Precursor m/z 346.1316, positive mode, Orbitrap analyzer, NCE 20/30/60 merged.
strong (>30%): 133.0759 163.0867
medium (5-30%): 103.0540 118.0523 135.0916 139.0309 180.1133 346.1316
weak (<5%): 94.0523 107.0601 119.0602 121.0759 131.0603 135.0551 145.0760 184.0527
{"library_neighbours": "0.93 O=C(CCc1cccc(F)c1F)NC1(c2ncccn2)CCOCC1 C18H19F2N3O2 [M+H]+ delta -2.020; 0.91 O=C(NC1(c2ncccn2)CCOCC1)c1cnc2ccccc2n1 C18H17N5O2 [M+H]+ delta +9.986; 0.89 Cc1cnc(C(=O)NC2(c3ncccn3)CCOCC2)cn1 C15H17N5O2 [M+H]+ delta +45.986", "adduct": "[M+H]+", "formula": "C18H20ClN3O2", "rdbe": "10", "smiles": "O=C(CCc1cccc(Cl)c1)NC1(c2ncccn2)CCOCC1"}
